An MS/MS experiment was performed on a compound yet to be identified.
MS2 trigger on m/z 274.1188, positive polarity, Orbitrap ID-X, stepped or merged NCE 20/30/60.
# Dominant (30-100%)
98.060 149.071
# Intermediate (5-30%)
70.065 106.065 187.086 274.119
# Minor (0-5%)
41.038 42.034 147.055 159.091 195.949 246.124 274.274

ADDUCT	[M+H]+
FORMULA	C14H15N3O3
GROUPS	lactam, imide, aniline nitrogen, benzene ring
SMILES	CN1C(=O)CCC(N2Cc3c(N)cccc3C2=O)C1=O
